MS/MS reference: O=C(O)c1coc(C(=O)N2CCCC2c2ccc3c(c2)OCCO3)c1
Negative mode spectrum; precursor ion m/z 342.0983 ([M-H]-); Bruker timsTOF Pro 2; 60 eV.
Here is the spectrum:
135.0449 ... 100 "C8H7O2-"
176.0711 ... 92 "C10H10NO2-"
107.0142 ... 82 "C6H3O2-"
148.0397 ... 55 "C8H6NO2-"
104.0505 ... 37 "C7H6N-"
120.0455 ... 36 "C7H6NO-"
174.0561 ... 26 "C10H8NO2-"
148.0766 ... 19 "C9H10NO-"
186.0569 ... 14 "C11H8NO2-"
106.0293 ... 14 "C6H4NO-"
202.0514 ... 14 "C11H8NO3-"
172.0408 ... 14 "C10H6NO2-"
121.0277 ... 13
92.0507 ... 12 "C6H6N-"
65.0041 ... 9 "C4HO-"
132.0825 ... 9 "C9H10N-"
Collision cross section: 177.9
